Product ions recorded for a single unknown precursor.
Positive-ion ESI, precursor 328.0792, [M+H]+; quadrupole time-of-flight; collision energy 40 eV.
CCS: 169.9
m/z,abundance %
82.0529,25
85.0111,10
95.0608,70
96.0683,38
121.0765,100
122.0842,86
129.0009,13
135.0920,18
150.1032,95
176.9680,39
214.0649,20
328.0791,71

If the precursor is [M+H]+, then M = 328.0792 - 1.0073 = 327.0719 Da.
There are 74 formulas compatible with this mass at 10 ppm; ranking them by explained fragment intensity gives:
C13H15ClFN5S -0.5 ppm, 100%
C10H18FN3O4S2 -1.1 ppm, 100%
C8H12F3N7O2S -1.8 ppm, 100%
C13H17N3O3S2 +2.4 ppm, 100%
C10H13ClF3N5O2 +2.9 ppm, 100%
Tie-break: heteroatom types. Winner C13H17N3O3S2 (+2.4 ppm, RDBE 7); runner-up C13H15ClFN5S needs more element kinds.
How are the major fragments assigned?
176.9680 C5H5O3S2+, loss of C8H13N3
150.1032 C8H12N3+, loss of C5H6O3S2
122.0842 C7H10N2+, loss of C6H8NO3S2
121.0765 C7H9N2+, loss of C6H9NO3S2
95.0608 C5H7N2+, loss of C8H11NO3S2
Annotation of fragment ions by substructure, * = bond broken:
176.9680 *S(=O)(=O)c1sccc1OC
150.1032 *NCC1CCc2nccn2C1
122.0842 *C1CCc2nccn2C1
121.0765 *C1CCc2nccn2C1
Verdict: COc1ccsc1S(=O)(=O)NCC1CCc2nccn2C1 (formula C13H17N3O3S2).
